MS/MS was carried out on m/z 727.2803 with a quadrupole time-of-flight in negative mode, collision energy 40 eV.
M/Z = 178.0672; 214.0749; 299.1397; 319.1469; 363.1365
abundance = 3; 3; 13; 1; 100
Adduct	[2M-H]-
Neutral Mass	364.1435
Formula	C18H21FN2O5
Rdbe	9
Smiles	O=C(O)CN(C(=O)c1cc(N2CCCC2=O)ccc1F)C1CCOCC1
